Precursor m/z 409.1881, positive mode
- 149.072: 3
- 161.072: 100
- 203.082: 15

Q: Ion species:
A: [M+H]+
Q: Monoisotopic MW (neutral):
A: 408.1798
Q: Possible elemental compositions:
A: C15H30F2O10 (+0.3 ppm), C22H24N4O4 (+2.6 ppm), C22H25ClN6 (-5.1 ppm), C14H31F2N2O7P (-7.0 ppm); 124 CHNOPSFCl formulas within 10 ppm
Q: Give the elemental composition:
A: C22H24N4O4
Q: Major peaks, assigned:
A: 203.082 C11H11N2O2+; 161.072 C9H9N2O+
Q: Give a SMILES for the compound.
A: CN(C)C(=O)C1CN(C(=O)CCn2c(=O)n(C)c3ccccc32)c2ccccc2O1
Q: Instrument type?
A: Bruker timsTOF Pro 2
Q: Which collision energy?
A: 40 eV
Q: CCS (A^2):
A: 187.2
